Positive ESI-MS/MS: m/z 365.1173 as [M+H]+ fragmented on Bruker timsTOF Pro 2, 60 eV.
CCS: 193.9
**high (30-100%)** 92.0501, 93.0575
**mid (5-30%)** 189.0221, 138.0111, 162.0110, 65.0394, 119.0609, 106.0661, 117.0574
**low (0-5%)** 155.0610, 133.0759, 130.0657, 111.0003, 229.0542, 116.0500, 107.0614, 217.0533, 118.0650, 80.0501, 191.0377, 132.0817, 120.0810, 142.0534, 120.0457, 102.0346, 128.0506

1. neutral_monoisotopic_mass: 364.1091
2. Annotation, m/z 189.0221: C10H6ClN2+
3. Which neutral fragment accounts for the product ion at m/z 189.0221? C10H12N2O
4. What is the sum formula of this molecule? C20H17ClN4O
5. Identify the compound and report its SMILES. O=C(c1ccnc(-c2ccc(Cl)cc2)n1)N(Cc1cccnc1)C1CC1
6. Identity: 2-(4-chlorophenyl)-N-cyclopropyl-N-[(pyridin-3-yl)methyl]pyrimidine-4-carboxamide
